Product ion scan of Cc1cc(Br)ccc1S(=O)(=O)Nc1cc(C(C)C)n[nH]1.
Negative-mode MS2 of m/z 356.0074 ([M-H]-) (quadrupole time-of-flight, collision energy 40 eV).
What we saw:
+++ [over 30%] at m/z 168.966 [C7H6Br-], 232.928 [C7H6BrO2S-], 78.920 [Br-].
+ [up to 5%] at m/z 124.088 [C6H10N3-], 236.919.
